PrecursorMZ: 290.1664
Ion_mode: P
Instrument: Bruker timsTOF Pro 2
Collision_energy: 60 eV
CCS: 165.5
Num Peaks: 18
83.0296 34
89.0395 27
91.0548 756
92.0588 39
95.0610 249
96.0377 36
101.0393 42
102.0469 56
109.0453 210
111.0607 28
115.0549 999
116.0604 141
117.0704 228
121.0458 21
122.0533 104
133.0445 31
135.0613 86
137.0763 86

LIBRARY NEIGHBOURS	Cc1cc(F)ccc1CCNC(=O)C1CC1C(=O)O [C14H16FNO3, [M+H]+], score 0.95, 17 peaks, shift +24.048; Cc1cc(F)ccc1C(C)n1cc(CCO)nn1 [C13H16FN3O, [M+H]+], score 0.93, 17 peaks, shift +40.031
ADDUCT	[M+H-2H2O]+
CANDIDATE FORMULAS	C19H23N3O2 (+3.8 ppm), C9H21F2N9O2 (+5.0 ppm), C16H24F5N (-8.1 ppm); 26 CHNOPSFCl formulas within 10 ppm
FORMULA	C19H23N3O2
FRAGMENTS	117.0704 C9H9+, 115.0549 C9H7+, 102.0469 C8H6+, 101.0393 C8H5+, 95.0610 C5H7N2+, 91.0548 C7H7+
DIAGNOSTIC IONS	91.0548 = benzyl/tropylium
SMILES	Cc1cc2c(cc1C)C(C(=O)N1CCC(n3cccn3)CC1)CO2
